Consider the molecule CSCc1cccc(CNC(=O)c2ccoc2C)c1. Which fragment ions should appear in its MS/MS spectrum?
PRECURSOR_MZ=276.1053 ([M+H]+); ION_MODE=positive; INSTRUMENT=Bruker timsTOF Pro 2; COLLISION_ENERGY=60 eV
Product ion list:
128.0625 (100), 127.0547 (38), 115.0546 (22), 109.0289 (45), 105.0701 (42), 103.0546 (32), 79.0542 (26), 77.0384 (36)
